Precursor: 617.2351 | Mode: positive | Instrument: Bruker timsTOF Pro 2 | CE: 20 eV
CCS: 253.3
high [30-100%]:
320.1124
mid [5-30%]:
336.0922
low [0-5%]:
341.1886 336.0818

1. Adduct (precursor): [2M+Na]+
2. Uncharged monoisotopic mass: 297.1226
3. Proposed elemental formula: C15H15N5O2
4. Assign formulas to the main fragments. 320.1124 C15H15N5NaO2+
